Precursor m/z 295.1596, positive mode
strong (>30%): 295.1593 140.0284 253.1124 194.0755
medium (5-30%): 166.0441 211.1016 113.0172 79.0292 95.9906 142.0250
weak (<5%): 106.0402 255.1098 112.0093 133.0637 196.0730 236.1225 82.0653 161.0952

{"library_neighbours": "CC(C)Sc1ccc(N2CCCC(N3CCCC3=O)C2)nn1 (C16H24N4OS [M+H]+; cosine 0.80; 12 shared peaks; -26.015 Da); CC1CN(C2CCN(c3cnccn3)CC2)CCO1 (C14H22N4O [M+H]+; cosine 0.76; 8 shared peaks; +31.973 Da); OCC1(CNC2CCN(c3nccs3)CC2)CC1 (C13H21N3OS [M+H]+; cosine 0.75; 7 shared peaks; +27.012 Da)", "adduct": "[M+H]+", "neutral_mass": "294.1514", "formula": "C14H22N4OS", "precursor_ion": "C14H23N4OS+", "fragments": "253.1124 C11H17N4OS+, 194.0755 C9H12N3S+, 140.0284 C5H6N3S+", "neutral_losses": "C3H6 (propene) to 253.1124", "smiles": "c1cc(N2CCC(NC(C)=O)CC2)nnc1SC(C)C", "instrument": "Bruker timsTOF Pro 2", "collision_energy": "20/40/60 eV combined", "ccs": "172.9"}
